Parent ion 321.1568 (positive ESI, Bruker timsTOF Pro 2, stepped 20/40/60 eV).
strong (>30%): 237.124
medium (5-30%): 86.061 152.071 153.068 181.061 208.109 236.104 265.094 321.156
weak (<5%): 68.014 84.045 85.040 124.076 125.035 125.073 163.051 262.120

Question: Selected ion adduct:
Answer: [M+H]+
Question: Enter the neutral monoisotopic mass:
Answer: 320.1485
Question: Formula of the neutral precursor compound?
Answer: C15H20N4O4
Question: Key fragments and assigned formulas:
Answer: 237.124 C12H17N2O3+; 181.061 C8H9N2O3+; 153.068 C7H9N2O2+; 152.071 C8H10NO2+; 86.061 C4H8NO+
Question: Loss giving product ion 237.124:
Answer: C3H4N2O
Question: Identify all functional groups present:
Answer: amide, morpholine
Question: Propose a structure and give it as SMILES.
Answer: C(C)C(C)c1cc(C(=O)N2CCOCC2c2nnc(C)o2)on1
Question: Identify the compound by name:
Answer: 4-[3-(butan-2-yl)-1,2-oxazole-5-carbonyl]-3-(5-methyl-1,3,4-oxadiazol-2-yl)morpholine
